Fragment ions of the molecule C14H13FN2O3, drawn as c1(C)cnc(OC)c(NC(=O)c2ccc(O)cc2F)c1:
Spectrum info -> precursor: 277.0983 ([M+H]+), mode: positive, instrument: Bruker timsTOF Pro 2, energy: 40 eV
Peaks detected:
[139.020] 999; [139.087] 835; [259.089] 157; [83.030] 106; [111.025] 64; [124.064] 61; [94.066] 45; [121.076] 26; [122.060] 24
